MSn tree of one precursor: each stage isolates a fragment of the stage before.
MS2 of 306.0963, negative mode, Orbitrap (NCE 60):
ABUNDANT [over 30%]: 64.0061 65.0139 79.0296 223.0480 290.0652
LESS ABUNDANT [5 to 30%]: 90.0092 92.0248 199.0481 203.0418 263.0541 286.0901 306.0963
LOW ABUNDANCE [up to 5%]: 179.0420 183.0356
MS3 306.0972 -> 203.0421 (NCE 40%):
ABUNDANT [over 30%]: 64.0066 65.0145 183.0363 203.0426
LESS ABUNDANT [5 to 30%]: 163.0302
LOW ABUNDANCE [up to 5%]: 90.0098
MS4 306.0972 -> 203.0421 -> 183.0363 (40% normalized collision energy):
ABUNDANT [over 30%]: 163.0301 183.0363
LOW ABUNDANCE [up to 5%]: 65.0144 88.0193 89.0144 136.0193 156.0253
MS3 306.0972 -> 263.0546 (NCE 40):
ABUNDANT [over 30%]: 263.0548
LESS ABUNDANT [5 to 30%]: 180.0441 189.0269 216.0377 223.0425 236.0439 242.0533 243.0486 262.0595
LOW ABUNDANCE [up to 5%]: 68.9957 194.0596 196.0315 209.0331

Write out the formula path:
C14H11F3N5- -(C2H5N)-> C12H6F3N4-
Which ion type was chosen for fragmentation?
[M-H]-
Which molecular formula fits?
C14H12F3N5
Report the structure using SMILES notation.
Cn1ncc2c(Nc3cccc(CC(F)(F)F)c3)ncnc21
